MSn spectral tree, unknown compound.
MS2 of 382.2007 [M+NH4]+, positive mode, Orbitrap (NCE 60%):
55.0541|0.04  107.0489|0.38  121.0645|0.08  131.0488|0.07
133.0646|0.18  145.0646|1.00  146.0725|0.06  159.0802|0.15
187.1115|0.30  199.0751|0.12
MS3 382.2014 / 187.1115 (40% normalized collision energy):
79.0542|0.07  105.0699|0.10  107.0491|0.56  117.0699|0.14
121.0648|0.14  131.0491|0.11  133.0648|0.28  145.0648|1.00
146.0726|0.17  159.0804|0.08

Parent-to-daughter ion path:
C23H28NO4+, minus C10H13NO3 gives C13H15O+
- Suggest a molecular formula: C23H24O4
- Structure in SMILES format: CC(=O)Oc1ccc(C(=C2CCCCC2)c2ccc(OC(C)=O)cc2)cc1
- Which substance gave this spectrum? cyclofenil
